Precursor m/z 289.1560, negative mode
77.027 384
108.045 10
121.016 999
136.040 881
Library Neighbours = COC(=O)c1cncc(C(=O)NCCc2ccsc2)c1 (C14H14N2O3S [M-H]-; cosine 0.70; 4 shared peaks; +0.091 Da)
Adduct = [M-H]-
Neutral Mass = 290.1630
Candidate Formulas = C16H22N2O3 (+0.8 ppm), C16H25ClF2 (+6.9 ppm), C16H22F4 (-8.6 ppm); 14 CHNOPSFCl formulas within 10 ppm
Formula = C16H22N2O3
Fragments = 136.040 C7H6NO2-, 121.016 C6H3NO2-, 77.027 C5H3N-
Smiles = COC(=O)c1cncc(C(=O)NCC2C(C)(C)C2(C)C)c1
Name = methyl 5-{[(2,2,3,3-tetramethylcyclopropyl)methyl]carbamoyl}pyridine-3-carboxylate
Instrument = Bruker timsTOF Pro 2
Collision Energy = 40 eV
Ccs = 179.5
